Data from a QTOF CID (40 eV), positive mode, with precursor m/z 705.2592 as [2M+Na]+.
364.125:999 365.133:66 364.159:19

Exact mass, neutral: 341.1351
Which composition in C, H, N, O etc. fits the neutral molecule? C16H18F3N3O2
